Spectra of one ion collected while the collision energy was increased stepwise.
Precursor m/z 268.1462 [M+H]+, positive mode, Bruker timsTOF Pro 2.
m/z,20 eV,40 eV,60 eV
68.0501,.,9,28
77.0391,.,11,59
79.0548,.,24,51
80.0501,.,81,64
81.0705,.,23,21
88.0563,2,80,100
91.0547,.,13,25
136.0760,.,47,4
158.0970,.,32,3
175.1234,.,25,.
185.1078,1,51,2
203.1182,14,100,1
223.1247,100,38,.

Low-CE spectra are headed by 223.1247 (C12H16FN2O+); high-CE spectra are headed by 88.0563 (C4H7FN+).
1. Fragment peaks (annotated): 223.1247 C12H16FN2O+; 203.1182 C12H15N2O+; 185.1078 C12H13N2+; 175.1234 C11H15N2+; 136.0760 C8H10NO+; 88.0563 C4H7FN+; 68.0501 C4H6N+
2. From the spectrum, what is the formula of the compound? C13H18FN3O2
3. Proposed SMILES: NC(=O)C1CC(F)CN1Cc1noc2c1CCCC2
